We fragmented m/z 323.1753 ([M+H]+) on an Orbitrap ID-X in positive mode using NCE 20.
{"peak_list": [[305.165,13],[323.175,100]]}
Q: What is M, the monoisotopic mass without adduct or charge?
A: 322.1681
Q: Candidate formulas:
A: C20H22N2O2 (-0.3 ppm), C12H26N4O4S (+1.7 ppm), C15H23ClN6 (+2.3 ppm), C17H23FN2O3 (-3.9 ppm), C13H19FN8O (+4.5 ppm); 14 CHNOPSFCl formulas within 5 ppm
Q: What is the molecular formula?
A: C20H22N2O2
Q: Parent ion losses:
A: H2O (water) to 305.165
Q: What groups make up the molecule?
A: amide; lactam; benzene ring
Q: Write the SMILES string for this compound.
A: Cc1cc(C)cc(C(=O)Nc2cccc(N3CCCCC3=O)c2)c1
